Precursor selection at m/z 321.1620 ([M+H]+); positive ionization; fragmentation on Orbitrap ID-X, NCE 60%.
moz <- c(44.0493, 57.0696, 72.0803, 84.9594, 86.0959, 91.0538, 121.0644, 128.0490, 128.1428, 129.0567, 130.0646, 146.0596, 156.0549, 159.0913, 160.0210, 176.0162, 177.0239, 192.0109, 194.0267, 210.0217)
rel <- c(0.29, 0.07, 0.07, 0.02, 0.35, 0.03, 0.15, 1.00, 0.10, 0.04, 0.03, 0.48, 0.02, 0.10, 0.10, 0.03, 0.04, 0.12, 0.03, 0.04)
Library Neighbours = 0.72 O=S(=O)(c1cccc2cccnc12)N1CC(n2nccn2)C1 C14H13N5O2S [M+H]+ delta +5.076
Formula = C17H24N2O2S
Precursor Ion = C17H25N2O2S+
Fragments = 192.0109 C9H6NO2S+, 130.0646 C9H8N+, 129.0567 C9H7N+, 128.1428 C8H18N+, 128.0490 C9H6N+, 86.0959 C5H12N+, 72.0803 C4H10N+, 57.0696 C4H9+
Smiles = CCCCN(CCCC)S(=O)(=O)c1cccc2cccnc12
